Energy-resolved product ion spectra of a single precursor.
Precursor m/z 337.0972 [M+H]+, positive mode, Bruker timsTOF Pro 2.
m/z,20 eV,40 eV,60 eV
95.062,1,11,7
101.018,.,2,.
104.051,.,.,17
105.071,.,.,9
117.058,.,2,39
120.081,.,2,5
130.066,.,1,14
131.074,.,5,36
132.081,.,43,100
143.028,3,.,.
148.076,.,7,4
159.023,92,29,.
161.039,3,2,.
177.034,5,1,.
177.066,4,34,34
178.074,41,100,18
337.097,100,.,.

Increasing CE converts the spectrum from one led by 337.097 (C14H17N4O4S+) to one led by 132.081 (C9H10N+).
- What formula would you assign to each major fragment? 178.074 C9H10N2O2+, 177.066 C9H9N2O2+, 132.081 C9H10N+, 131.074 C9H9N+, 130.066 C9H8N+, 117.058 C8H7N+, 104.051 C7H6N+, 95.062 C5H7N2+
- Formula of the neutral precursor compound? C14H16N4O4S
- Candidate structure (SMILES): c12ccc([N+](=O)[O-])cc1N(S(=O)(=O)c1cn(C)c(C)n1)CCC2
